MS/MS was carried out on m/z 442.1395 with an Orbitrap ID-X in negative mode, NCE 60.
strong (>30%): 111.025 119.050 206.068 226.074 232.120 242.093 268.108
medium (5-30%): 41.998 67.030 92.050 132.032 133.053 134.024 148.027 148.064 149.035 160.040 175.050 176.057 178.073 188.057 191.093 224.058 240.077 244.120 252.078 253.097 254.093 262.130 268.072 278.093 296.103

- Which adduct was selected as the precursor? [M-H]-
- What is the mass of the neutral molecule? 443.1481
- Fragment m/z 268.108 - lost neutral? C10H6O3
- What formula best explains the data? C25H21N3O5
- What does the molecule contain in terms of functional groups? amide; lactam; benzene ring
- Resolved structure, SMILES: CC1Oc2ccc(NC(=O)c3cccc(NC(=O)C4Cc5ccccc5O4)c3)cc2NC1=O
